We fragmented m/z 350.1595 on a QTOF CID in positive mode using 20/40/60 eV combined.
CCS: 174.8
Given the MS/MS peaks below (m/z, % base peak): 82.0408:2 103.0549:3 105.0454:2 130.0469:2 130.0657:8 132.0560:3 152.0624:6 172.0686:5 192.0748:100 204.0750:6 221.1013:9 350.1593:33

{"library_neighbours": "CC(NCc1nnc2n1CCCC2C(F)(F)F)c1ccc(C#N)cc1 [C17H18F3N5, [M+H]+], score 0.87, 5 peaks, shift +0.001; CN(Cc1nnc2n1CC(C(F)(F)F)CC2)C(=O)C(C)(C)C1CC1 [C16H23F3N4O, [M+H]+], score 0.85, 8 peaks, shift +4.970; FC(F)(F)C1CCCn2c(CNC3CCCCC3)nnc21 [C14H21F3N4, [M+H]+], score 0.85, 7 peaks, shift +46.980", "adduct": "[M+H]+", "candidate_formulas": "C18H23NO6 (-0.9 ppm), C17H18F3N5 (+2.3 ppm), C12H24F4N3O2P (-5.7 ppm), C22H23NOS (+6.3 ppm); 54 CHNOPSFCl formulas within 10 ppm", "formula": "C17H18F3N5", "fragments": "221.1013 C8H12F3N4+, 204.0750 C8H9F3N3+, 192.0748 C7H9F3N3+, 172.0686 C7H8F2N3+, 152.0624 C7H7FN3+, 130.0657 C9H8N+", "smiles": "CC(NCc1nnc2n1CC(C(F)(F)F)CC2)c1ccc(C#N)cc1"}
